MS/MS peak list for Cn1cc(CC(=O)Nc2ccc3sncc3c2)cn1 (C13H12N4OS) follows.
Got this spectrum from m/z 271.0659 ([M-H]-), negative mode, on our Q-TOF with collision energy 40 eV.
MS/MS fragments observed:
149.0182 ... 100 / 174.9976 ... 92 / 148.0106 ... 59 / 117.0461 ... 36 / 115.0302 ... 25 /
106.0171 ... 13 / 132.9993 ... 13 / 147.0031 ... 11 / 121.0412 ... 10 / 122.0068 ... 4 /
143.0250 ... 3 / 131.9913 ... 2
